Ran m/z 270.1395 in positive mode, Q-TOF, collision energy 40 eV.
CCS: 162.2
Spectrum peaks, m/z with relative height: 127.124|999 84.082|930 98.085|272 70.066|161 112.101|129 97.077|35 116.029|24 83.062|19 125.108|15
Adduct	[M+H]+
Neutral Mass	269.1310
Formula	C11H19N5OS
Smiles	CCN1CCN(CC(=O)Nc2nnc(C)s2)CC1
